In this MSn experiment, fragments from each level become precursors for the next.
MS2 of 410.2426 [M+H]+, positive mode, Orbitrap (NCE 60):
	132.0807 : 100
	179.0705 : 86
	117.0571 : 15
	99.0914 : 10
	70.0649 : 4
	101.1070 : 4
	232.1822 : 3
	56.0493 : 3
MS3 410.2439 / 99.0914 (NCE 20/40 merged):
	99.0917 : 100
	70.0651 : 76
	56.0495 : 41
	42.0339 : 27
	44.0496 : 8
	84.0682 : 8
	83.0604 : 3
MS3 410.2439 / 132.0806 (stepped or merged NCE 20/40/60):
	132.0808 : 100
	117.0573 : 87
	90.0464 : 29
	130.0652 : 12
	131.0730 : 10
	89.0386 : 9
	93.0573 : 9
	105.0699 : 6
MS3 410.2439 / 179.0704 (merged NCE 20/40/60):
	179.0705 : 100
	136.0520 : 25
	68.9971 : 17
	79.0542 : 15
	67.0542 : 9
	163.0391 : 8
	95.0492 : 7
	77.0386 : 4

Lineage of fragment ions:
C24H32N3O3+, minus C19H21NO3 gives C5H11N2+
C24H32N3O3+, minus C15H22N2O3 gives C9H10N+
C24H32N3O3+, minus C14H21N3 gives C10H11O3+
Elemental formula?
C24H31N3O3
Any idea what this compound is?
Onalespib
Please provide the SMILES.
C1CN(C)CCN1Cc1ccc2c(c1)CN(C(=O)c1cc(C(C)C)c(O)cc1O)C2
